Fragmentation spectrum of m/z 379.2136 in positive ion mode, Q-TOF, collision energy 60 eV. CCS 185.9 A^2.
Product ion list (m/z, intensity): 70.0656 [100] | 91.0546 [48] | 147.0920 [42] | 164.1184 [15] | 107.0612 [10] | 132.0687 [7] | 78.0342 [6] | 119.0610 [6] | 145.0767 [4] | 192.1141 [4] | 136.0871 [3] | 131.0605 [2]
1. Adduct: [M+H]+
2. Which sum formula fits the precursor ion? C22H27N4O2+
3. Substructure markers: 91.0546 = benzyl/tropylium; 70.0656 = pyrrolinium (proline/pyrrolidine immonium)
4. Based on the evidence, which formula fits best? C22H26N4O2
5. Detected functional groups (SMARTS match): amide; aniline nitrogen; benzene ring; pyridine; pyrrolidine
6. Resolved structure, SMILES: N1(c2ccccn2)CCC(NC(=O)C2CCCN2C(=O)Cc2ccccc2)C1
7. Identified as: 1-(2-phenylacetyl)-N-[1-(pyridin-2-yl)pyrrolidin-3-yl]pyrrolidine-2-carboxamide
